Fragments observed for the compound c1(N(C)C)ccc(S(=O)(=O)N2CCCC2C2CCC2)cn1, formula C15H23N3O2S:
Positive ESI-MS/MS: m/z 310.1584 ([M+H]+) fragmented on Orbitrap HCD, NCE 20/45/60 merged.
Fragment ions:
> 30 %: 123.0914 [C7H11N2+], 139.0864, 310.1585 [C15H24N3O2S+]
5–30 %: 80.0491 [C5H6N+], 94.0648 [C6H8N+], 96.0804 [C6H10N+], 107.0600 [C6H7N2+], 108.0679 [C6H8N2+], 121.0757 [C7H9N2+], 122.0835 [C7H10N2+], 124.1119 [C8H14N+], 137.0707, 187.0536 [C7H11N2O2S+], 202.0645 [C7H12N3O2S+]
≤ 5 %: 82.0648 [C5H8N+], 111.0913
